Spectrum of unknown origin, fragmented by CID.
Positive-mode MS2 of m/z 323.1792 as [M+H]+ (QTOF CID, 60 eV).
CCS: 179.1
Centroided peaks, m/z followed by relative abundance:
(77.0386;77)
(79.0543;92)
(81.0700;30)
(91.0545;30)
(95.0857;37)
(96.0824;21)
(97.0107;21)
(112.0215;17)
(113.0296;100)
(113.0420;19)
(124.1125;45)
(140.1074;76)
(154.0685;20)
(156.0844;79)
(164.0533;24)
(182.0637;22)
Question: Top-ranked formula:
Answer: C17H26N2O2S
Question: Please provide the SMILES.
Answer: Cc1nc(CC(C)C)c(C(=O)N2CC3CCCC(C2)C3O)s1
Question: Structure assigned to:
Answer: 3-[2-methyl-4-(2-methylpropyl)-1,3-thiazole-5-carbonyl]-3-azabicyclo[3.3.1]nonan-9-ol
